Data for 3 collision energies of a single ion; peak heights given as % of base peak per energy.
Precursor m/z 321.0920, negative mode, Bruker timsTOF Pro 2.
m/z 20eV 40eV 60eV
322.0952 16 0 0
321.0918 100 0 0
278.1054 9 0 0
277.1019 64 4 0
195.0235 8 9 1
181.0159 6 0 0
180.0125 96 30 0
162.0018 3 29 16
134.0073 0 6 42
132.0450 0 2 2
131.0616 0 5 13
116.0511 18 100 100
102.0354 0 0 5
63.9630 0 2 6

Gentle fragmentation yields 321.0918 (C15H17N2O4S-) as the main ion, while stronger fragmentation makes 116.0511 (C8H6N-) the main ion.
ADDUCT	[M-H]-
FORMULA	C15H18N2O4S
SMILES	Cc1ccc(C#N)cc1S(=O)(=O)N1CCC(C(=O)O)C(C)C1
NAME	1-(5-cyano-2-methylbenzenesulfonyl)-3-methylpiperidine-4-carboxylic acid
